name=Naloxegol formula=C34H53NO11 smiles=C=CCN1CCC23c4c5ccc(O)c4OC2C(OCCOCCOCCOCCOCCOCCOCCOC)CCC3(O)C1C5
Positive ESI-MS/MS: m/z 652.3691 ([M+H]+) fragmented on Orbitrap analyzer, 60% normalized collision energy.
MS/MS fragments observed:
59.0490	20
161.0597	14
165.0700	11
211.0758	29
212.0711	100
252.1024	13
253.1102	57
294.1501	43
